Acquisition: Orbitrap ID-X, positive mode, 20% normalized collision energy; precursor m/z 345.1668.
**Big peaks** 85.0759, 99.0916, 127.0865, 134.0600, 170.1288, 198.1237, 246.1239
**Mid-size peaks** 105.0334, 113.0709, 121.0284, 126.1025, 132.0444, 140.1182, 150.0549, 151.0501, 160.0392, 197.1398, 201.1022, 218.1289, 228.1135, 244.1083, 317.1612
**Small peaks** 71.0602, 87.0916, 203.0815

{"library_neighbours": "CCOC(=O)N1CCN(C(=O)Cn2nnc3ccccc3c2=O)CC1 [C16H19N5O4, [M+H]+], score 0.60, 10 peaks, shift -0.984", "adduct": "[M+H]+", "formula": "C16H20N6O3", "smiles": "CCNC(=O)N1CCN(C(=O)Cn2nnc3ccccc3c2=O)CC1"}
